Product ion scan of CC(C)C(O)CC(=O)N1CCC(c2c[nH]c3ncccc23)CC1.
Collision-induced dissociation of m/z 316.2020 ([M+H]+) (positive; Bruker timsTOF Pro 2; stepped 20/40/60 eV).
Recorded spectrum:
84.081 196 C5H10N+, 119.061 214 C7H7N2+, 131.061 441 C8H7N2+, 144.069 287 C9H8N2+, 200.082 417 C11H10N3O+, 202.134 373 C12H16N3+, 298.192 999 C18H24N3O+, 316.203 598 C18H26N3O2+
